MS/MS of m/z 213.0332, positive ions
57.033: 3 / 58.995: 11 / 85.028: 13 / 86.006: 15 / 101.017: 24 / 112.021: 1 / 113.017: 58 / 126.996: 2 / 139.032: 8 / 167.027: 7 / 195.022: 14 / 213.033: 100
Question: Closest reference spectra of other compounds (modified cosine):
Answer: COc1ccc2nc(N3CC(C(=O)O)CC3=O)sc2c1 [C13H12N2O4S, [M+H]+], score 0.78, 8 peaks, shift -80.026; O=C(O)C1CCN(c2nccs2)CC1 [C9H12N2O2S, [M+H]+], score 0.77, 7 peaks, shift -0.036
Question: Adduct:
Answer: [M+H]+
Question: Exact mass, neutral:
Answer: 212.0256
Question: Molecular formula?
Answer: C8H8N2O3S
Question: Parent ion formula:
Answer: C8H9N2O3S+
Question: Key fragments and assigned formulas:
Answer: 195.022 C8H7N2O2S+, 113.017 C4H5N2S+, 101.017 C3H5N2S+, 86.006 C3H4NS+, 85.028 C4H5O2+
Question: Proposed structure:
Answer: O=C(O)C1CC(=O)N(c2nccs2)C1
Question: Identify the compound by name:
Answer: 5-oxo-1-(1,3-thiazol-2-yl)pyrrolidine-3-carboxylic Acid
Question: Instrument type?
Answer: Orbitrap ID-X
Question: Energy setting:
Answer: merged NCE 20/45/60
